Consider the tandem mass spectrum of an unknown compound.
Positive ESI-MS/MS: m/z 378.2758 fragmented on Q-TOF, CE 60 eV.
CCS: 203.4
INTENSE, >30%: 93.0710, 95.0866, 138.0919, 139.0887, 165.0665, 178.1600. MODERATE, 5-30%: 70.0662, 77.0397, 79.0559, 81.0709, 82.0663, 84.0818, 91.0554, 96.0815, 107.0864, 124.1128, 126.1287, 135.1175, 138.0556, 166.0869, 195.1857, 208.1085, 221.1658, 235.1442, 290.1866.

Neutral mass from [M+H]+: 378.2758 - 1.0073 = 377.2685 Da.
Candidates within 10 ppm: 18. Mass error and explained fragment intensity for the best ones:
C14H35N9OS 0.0 ppm, 87%
C21H35N3O3 +1.8 ppm, 92%
C14H32FN9O2 +5.9 ppm, 82%
C17H31N9O +8.9 ppm, 79%
Formula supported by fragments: C21H35N3O3, +1.8 ppm, RDBE 6.
Consistent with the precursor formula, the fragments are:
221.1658 C13H21N2O+, loss of C8H15NO2
178.1600 C12H20N+, loss of C9H16N2O3
165.0665 C8H9N2O2+, loss of C13H27NO
139.0887 C7H11N2O+, loss of C14H25NO2
138.0919 C8H12NO+, loss of C13H24N2O2
95.0866 C7H11+, loss of C14H25N3O3
93.0710 C7H9+, loss of C14H27N3O3
84.0818 C5H10N+, loss of C16H26N2O3; tetrahydropyridinium (piperidine type)
82.0663 C5H8N+, loss of C16H28N2O3
The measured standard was N-{1-[(1-hydroxycyclohexyl)methyl]piperidin-4-yl}-3-(pentan-3-yl)-1,2-oxazole-5-carboxamide (C21H35N3O3), SMILES C1CN(CC2(O)CCCCC2)CCC1NC(=O)c1cc(C(CC)CC)no1.
